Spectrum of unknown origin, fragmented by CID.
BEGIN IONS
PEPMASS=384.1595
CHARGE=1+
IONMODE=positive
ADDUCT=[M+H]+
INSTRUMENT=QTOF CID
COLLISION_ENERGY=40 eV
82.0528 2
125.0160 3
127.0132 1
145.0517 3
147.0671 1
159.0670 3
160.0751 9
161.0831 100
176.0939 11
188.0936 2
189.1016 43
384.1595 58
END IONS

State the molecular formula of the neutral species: C20H22ClN5O
Structural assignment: Clc1ccc(C2(CNc3ccc4nnc(C5CC5)n4n3)CCOCC2)cc1
